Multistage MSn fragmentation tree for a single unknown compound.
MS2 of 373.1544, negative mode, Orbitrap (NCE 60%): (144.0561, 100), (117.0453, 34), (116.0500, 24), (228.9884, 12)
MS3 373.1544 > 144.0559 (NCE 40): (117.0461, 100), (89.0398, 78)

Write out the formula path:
C18H22ClN6O- -(C10H16ClN3O)-> C8H6N3-
Question: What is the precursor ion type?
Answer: [M+Cl]-
Question: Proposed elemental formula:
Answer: C18H22N6O
Question: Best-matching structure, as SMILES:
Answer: n1(C)nc(C(C)C)cc1C(=O)NCCn1cc(-c2ccccc2)nn1
